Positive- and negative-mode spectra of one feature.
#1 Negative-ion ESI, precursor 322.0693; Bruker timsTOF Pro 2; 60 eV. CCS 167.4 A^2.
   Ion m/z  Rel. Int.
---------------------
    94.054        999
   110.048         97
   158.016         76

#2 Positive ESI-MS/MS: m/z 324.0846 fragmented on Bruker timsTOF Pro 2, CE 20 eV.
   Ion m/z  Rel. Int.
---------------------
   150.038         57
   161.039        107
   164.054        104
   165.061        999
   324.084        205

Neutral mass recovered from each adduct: 323.0766 from 322.0693 as [M-H]-, 323.0773 from 324.0846 as [M+H]+.
Molecular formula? C14H17N3O2S2
Annotated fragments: from the [M+H]+ precursor, 165.061 C9H11NS+; 164.054 C9H10NS+; 150.038 C8H8NS+
Annotated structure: Cc1n[nH]c(C)c1S(=O)(=O)N1c2ccccc2SCC1C
What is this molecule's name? 4-[(3,5-dimethyl-1H-pyrazol-4-yl)sulfonyl]-3-methyl-3,4-dihydro-2H-1,4-benzothiazine
